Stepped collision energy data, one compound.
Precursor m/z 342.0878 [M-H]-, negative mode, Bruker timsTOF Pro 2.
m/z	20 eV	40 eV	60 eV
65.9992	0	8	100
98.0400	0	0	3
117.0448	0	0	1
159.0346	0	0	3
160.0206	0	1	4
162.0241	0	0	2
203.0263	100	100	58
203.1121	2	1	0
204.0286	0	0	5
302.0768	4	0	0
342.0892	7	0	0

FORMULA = C15H13F4N3O2
SMILES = O=C(Cc1nc2cc(F)ccc2c(=O)[nH]1)N(CC(F)(F)F)C1CC1
NAME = N-cyclopropyl-2-(7-fluoro-4-oxo-3,4-dihydroquinazolin-2-yl)-N-(2,2,2-trifluoroethyl)acetamide
